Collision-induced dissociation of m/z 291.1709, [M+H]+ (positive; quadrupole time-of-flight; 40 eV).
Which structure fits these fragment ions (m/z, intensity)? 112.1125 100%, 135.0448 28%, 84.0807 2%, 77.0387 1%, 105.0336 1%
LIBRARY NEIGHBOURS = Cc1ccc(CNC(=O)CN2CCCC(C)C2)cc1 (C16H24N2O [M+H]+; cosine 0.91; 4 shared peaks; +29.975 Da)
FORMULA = C16H22N2O3
FRAGMENTS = 135.0448 C8H7O2+, 112.1125 C7H14N+
RDBE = 7
SMILES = CC(C(=O)NCc1ccc2c(c1)OCO2)N1CCCCC1
